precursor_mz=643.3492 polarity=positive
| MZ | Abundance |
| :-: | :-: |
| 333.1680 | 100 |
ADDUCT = [2M+Na]+
NEUTRAL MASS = 310.1794
FORMULA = C18H22N4O
FRAGMENTS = 333.1680 C18H22N4NaO+
INSTRUMENT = Bruker timsTOF Pro 2
COLLISION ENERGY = 20 eV
CCS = 269.1
